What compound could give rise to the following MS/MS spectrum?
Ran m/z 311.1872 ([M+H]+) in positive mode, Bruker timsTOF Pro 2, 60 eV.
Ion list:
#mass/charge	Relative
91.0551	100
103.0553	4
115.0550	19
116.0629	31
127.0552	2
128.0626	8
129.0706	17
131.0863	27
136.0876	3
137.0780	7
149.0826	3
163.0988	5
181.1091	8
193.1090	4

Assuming [M+H]+, subtracting the adduct gives 311.1872 - 1.0073 = 310.1799 Da for the neutral.
Elemental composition C18H22N4O (+1.8 ppm, RDBE 10), picked from 24 formulas within 10 ppm.
Peak-by-peak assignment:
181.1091 C8H13N4O+, loss of C10H10
131.0863 C10H11+, loss of C8H12N4O
129.0706 C10H9+, loss of C8H14N4O
128.0626 C10H8+, loss of C8H15N4O
116.0629 C9H8+, loss of C9H15N4O
115.0550 C9H7+, loss of C9H16N4O
91.0551 C7H7+, loss of C11H16N4O; benzyl/tropylium
Fragment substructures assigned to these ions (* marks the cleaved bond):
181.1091 *Nc1cc(N2CCOCC2)ncn1
131.0863 *CC1CCc2ccccc21
129.0706 *CC1CCc2ccccc21
116.0629 *C1CCc2ccccc21
Spectrum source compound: c1(NCC2CCc3ccccc32)cc(N2CCOCC2)ncn1, C18H22N4O.
